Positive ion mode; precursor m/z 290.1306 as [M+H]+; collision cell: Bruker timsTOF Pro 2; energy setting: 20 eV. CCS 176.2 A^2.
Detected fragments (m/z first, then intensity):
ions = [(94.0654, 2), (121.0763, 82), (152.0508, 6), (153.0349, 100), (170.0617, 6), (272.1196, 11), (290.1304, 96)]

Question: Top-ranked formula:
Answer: C15H16FN3O2
Question: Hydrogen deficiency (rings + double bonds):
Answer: 9
Question: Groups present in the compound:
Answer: amide; alcohol; benzene ring; pyrazole; aryl fluoride
Question: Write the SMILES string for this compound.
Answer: O=C(NC1CCc2[nH]ncc2C1)c1ccc(CO)c(F)c1
